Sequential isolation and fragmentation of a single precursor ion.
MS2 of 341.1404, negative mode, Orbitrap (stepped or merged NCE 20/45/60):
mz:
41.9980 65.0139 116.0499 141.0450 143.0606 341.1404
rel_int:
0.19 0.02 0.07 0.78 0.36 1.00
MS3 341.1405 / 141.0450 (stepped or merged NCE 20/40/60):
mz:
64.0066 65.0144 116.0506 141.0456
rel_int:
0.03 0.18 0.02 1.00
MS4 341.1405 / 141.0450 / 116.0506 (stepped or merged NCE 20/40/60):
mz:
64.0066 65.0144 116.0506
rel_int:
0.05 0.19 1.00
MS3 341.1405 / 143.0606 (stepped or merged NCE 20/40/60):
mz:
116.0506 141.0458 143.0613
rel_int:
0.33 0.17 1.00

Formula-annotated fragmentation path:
C21H17N4O-, minus C12H12N2O gives C9H5N2-
C21H17N4O-, minus C12H10N2O gives C9H7N2-
What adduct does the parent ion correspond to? [M-H]-
Best-fit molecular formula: C21H18N4O
Tentative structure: Cc1ccc2nc(C)c(C(=O)NN=Cc3c[nH]c4ccccc34)cc2c1
Title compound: N'-(1H-indol-3-ylmethylene)-2,6-dimethyl-3-quinolinecarbohydrazide
